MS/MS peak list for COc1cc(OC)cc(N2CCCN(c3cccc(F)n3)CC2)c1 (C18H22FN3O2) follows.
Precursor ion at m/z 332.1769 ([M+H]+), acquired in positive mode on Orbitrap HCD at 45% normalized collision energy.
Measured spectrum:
strong (>30%):
153.0823 / 125.0510 / 139.0667
medium (5-30%):
166.0864 / 192.1021 / 194.1178 / 161.0837 / 177.0787 / 151.0664
weak (<5%):
179.0970 / 180.1022
